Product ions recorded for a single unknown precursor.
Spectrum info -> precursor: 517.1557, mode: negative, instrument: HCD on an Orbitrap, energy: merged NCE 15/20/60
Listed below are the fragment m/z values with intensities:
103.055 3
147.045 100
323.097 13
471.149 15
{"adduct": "[M+HCOO]-", "formula": "C21H28O12", "class": "Cinnamic acid esters", "smiles": "OC1C(OC2(CO)OC(CO)C(OC(=O)C=Cc3ccccc3)C2O)OC(CO)C(O)C1O"}
